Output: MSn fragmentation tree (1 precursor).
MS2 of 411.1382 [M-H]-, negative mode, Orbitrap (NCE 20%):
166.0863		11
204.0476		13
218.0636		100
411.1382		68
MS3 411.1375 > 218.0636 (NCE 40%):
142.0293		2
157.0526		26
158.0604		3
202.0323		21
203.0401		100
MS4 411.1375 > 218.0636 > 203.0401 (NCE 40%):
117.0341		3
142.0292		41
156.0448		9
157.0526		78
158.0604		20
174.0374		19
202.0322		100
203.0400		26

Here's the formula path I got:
C22H23N2O4S- -(C10H11NO3)-> C12H12NOS- -(CH3)-> C11H9NOS-
Deduce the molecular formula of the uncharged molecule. C22H24N2O4S. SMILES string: c1(C)c(C(=O)CSc2cc(C)c3ccc(OC)cc3n2)[nH]c(C)c1C(=O)OCC. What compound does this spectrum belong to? ethyl 5-{[(7-methoxy-4-methyl-2-quinolinyl)sulfanyl]acetyl}-2,4-dimethyl-1H-pyrrole-3-carboxylate.
